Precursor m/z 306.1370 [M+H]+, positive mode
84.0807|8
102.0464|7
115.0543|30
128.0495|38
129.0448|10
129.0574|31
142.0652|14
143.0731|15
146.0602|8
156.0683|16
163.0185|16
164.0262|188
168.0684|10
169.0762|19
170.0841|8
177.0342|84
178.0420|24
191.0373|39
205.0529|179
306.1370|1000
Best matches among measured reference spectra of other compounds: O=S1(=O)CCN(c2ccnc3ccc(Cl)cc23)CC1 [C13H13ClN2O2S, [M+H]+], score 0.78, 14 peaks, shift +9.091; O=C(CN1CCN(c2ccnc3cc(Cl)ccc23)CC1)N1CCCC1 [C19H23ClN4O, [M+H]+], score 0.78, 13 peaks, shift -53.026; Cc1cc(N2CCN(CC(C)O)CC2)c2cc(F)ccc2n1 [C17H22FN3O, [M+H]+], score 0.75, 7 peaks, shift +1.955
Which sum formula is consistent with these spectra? C16H20ClN3O
Deduce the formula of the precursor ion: C16H21ClN3O+
Predicted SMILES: OCCCN1CCN(c2ccnc3cc(Cl)ccc23)CC1
Instrument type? Orbitrap ID-X, MSn scans merged into one pseudo-MS2
Collision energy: merged NCE 20/40/45/60
